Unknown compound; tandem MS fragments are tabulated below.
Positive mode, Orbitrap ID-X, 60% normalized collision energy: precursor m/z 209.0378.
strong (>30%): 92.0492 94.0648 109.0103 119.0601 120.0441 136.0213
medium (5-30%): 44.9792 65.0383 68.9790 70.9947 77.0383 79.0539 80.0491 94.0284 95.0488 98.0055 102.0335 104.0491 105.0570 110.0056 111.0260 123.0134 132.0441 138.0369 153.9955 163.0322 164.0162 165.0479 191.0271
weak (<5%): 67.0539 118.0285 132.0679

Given [M+H]+, one obtains M = 209.0378 - 1.0073 = 208.0305 Da.
Tolerance 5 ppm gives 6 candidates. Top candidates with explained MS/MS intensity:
C9H8N2O2S -0.6 ppm, 100%
C8H10ClFO3 +1.3 ppm, 5%
C7H10FO4P +2.2 ppm, 6%
C6H6F2N2O4 +4.6 ppm, 15%
Checked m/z 68.9790 again - fits C3HS+ under C9H8N2O2S, nothing fits under C6H6F2N2O4.
The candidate C9H8N2O2S wins on explained fragment intensity; error -0.6 ppm, RDBE 7.
MS2 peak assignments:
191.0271 C9H7N2OS+, loss of water (H2O)
165.0479 C8H9N2S+, loss of carbon dioxide (CO2)
163.0322 C8H7N2S+, loss of formic acid (or H2O + CO) (CH2O2)
98.0055 C4H4NS+, loss of C5H5NO2
94.0284 C5H4NO+, loss of C4H5NOS
68.9790 C3HS+, loss of C6H8N2O2
Rough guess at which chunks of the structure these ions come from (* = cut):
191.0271 *C(=O)c1c[nH]cc1-c1scnc1C
165.0479 *c1c[nH]cc1-c1scnc1C
163.0322 *c1c[nH]cc1-c1scnc1C
98.0055 *c1scnc1C
In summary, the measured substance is Cc1ncsc1-c1c[nH]cc1C(=O)O, of composition C9H8N2O2S.
